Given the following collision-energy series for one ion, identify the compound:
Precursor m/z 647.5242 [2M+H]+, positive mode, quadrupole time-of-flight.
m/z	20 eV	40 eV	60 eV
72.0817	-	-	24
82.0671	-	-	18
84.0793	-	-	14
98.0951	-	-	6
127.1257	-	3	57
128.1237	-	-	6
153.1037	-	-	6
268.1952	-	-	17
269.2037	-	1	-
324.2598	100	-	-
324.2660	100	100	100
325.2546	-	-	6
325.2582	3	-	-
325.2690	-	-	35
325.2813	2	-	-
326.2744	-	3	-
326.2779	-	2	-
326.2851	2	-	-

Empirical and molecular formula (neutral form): C18H33N3O2
Give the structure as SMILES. CC(C)(C)OC1CC(CCNC(=O)N2CCN3CCC2CC3)C1
